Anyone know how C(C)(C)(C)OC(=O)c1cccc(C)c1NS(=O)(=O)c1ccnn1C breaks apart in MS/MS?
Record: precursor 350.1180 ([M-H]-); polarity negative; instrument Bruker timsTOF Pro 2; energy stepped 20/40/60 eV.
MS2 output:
81.045 <13> / 145.008 <23> / 186.103 <6> / 250.065 <41> / 294.055 <30> / 350.118 <100>
